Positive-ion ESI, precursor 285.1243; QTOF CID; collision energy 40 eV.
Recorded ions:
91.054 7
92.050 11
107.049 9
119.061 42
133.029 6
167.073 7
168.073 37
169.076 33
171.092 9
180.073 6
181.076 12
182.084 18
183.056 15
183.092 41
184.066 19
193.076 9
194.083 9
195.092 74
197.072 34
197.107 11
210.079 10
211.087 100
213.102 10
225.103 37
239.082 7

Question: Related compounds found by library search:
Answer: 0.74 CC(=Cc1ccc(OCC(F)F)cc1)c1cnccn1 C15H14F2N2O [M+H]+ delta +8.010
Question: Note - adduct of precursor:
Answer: [M+H]+
Question: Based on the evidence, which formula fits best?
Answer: C16H16N2O3
Question: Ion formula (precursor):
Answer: C16H17N2O3+
Question: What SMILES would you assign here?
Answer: CC(=Cc1ccc(OCCC(=O)O)cc1)c1cnccn1
